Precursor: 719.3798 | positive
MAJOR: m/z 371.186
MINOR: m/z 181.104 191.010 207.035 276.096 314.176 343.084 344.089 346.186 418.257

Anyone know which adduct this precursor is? [2M+Na]+
Neutral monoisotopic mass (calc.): 348.1950
What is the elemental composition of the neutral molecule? C21H24N4O
Formula, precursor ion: C42H48N8NaO2+
Which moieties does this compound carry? amide, nitrile, benzene ring, pyridine
Connectivity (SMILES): CN(CC(=O)NC1CCC(C)(C)c2ccccc21)c1ccc(C#N)cn1
Instrument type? Bruker timsTOF Pro 2
Energy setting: 60 eV
Collision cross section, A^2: 263.7
